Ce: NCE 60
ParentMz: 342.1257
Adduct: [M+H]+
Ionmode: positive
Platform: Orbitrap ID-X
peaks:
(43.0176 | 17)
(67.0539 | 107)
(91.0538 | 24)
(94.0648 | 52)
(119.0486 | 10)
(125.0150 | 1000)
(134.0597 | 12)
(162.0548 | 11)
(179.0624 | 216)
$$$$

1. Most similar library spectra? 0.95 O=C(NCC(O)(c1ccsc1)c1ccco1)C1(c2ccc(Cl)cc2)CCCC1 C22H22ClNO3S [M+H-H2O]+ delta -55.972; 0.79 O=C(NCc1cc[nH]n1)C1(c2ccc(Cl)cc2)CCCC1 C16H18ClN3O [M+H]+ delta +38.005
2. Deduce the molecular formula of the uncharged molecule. C20H20ClNO2
3. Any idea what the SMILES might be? CC(=O)c1cccc(NC(=O)C2(c3ccc(Cl)cc3)CCCC2)c1
